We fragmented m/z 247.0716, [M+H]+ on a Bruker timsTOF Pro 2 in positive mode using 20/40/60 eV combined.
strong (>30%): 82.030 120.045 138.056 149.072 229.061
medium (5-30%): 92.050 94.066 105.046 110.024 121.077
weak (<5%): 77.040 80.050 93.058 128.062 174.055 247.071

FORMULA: C12H10N2O4
SMILES: O=C(Cc1ccon1)Nc1ccc(C(=O)O)cc1
